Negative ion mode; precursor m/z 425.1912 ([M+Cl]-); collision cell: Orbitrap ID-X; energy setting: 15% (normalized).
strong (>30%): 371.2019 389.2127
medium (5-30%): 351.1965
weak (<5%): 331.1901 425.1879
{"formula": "C20H32F2O5", "smiles": "CCCCC(F)(F)C1(O)CCC2C(CC(=O)C2CCCCCCC(=O)O)O1", "name": "Lubiprostone"}
